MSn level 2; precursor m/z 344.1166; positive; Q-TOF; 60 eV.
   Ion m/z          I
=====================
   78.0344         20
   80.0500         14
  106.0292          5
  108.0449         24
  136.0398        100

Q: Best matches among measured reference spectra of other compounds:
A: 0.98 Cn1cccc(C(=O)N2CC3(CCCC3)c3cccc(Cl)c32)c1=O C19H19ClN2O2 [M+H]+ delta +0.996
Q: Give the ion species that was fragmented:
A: [M+H]+
Q: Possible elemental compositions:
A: C18H18ClN3O2 (+1.7 ppm), C12H18F4N3O2P (+6.0 ppm), C13H18FN5O3S (-6.2 ppm), C9H19F2N7OS2 (+9.5 ppm); 66 CHNOPSFCl formulas within 10 ppm
Q: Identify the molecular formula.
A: C18H18ClN3O2
Q: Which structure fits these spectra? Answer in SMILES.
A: c1c(Cl)ccc2c1N(C(=O)c1cccn(C)c1=O)CCN2C1CC1
